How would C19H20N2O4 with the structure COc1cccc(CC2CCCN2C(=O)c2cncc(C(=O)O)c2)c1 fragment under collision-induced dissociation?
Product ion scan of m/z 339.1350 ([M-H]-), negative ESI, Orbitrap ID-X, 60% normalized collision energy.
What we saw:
moderate (5-30%) | 78.0342, 92.0502, 176.1074, 107.0500, 121.0399
intense (above 30% of base peak) | 41.9981, 106.0419
